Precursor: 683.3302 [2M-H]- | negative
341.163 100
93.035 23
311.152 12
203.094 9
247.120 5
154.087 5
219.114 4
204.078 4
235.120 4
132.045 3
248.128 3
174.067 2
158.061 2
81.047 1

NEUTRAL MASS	342.1692
FORMULA	C18H22N4O3
FRAGMENTS	341.163 C18H21N4O3-, 311.152 C17H19N4O2-, 247.120 C12H15N4O2-, 203.094 C10H11N4O-, 93.035 C6H5O-
RDBE	10
SMILES	O=C(NCc1nc(COc2ccccc2)n[nH]1)C1CC12CCOCC2
NAME	N-{[3-(phenoxymethyl)-1H-1,2,4-triazol-5-yl]methyl}-6-oxaspiro[2.5]octane-1-carboxamide
INSTRUMENT	Bruker timsTOF Pro 2
COLLISION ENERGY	60 eV
CCS	258.8
